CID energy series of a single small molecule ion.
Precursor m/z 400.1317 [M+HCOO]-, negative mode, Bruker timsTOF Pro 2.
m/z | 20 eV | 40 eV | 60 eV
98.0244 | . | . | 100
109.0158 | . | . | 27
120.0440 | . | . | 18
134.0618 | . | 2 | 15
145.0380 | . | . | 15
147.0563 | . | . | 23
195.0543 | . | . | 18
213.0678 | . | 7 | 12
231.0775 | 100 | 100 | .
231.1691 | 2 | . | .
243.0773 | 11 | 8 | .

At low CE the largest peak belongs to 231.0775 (C12H11N2O3-); by high CE, 98.0244 (C4H4NO2-) is largest.
Fragment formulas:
243.0773 C13H11N2O3-; 231.0775 C12H11N2O3-; 147.0563 C8H7N2O-; 120.0440 C7H6NO-; 98.0244 C4H4NO2-
Deduce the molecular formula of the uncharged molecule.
C19H18FN3O3
Compound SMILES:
C1C(C(=O)NCc2cccc(C(N)=O)c2)CC(=O)N1c1ccccc1F
